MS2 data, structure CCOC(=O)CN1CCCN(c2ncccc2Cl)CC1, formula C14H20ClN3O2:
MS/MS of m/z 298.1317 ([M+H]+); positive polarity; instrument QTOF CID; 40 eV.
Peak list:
72.082 2
88.076 3
111.996 7
116.071 6
128.025 4
129.023 2
141.022 100
144.102 3
155.038 28
167.037 3
169.053 52
181.053 9
CCS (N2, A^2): 165.1
